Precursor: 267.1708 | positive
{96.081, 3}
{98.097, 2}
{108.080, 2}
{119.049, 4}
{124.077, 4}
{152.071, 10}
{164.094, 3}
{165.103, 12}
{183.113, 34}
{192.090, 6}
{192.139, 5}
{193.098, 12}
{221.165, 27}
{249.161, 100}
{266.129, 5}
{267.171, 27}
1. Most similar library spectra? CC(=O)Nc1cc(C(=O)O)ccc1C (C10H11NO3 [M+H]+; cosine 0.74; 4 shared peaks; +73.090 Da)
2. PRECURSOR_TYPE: [M+H]+
3. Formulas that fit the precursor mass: C14H22N2O3 (+1.8 ppm), C12H27O4P (-4.4 ppm), C7H19FN8O2 (+7.6 ppm); 12 CHNOPSFCl formulas within 10 ppm
4. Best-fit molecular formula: C14H22N2O3
5. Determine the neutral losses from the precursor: H2O (water) to 249.161
6. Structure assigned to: 5-tert-butyl-N-[(1R,2R)-2-hydroxycyclopentyl]-N-methyl-1,2-oxazole-3-carboxamide
7. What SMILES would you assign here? CN(C(=O)c1cc(C(C)(C)C)on1)C1CCCC1O
8. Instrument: Bruker timsTOF Pro 2
9. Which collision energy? 20 eV
10. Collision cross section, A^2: 166.7
